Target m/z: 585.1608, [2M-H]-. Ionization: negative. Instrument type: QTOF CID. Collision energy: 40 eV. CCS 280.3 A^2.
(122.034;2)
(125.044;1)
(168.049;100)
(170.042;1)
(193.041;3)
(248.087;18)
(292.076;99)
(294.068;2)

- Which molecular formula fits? C13H15N3O3S
- Fragment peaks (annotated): 292.076 C13H14N3O3S-, 248.087 C12H14N3OS-, 168.049 C8H10NOS-
- Structure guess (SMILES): CCCc1ccc(C(=O)Nc2ccn(CC(=O)O)n2)s1
- Identified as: 2-[3-(5-propylthiophene-2-amido)-1H-pyrazol-1-yl]acetic acid
